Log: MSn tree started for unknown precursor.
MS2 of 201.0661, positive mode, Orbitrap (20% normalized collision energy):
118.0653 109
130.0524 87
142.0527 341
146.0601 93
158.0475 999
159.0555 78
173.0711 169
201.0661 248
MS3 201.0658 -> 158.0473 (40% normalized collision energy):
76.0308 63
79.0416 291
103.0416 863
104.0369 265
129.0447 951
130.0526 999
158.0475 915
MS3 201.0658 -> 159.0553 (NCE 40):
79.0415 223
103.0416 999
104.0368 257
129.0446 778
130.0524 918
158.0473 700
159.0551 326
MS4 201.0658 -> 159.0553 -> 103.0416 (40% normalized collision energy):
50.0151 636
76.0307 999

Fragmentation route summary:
C11H9N2O2+ -(C2H3O)-> C9H6N2O+
C11H9N2O2+ -(C2H2O)-> C9H7N2O+
{"adduct": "[M+H-H2O]+", "formula": "C11H10N2O3", "smiles": "COc1ccc(-n2ccc(C(=O)O)n2)cc1"}
